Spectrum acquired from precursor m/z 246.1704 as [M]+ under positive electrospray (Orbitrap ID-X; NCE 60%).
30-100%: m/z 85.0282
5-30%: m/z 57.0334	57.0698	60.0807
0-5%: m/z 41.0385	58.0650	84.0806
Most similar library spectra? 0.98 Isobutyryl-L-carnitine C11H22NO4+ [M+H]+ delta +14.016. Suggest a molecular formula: C12H24NO4+. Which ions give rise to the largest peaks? 85.0282 C4H5O2+; 60.0807 C3H10N+; 57.0698 C4H9+; 57.0334 C3H5O+. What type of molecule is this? Fatty acid esters. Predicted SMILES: CCCCC(=O)OC(CC(=O)O)C[N+](C)(C)C. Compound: Valerylcarnitine.
